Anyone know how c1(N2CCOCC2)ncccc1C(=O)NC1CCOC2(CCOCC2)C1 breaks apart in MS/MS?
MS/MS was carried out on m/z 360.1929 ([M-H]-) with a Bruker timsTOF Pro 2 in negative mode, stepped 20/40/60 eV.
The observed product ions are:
94.029	100	C5H4NO-
119.062	24	C7H7N2-
291.136	13	C15H19N2O4-
360.196	51	C19H26N3O4-
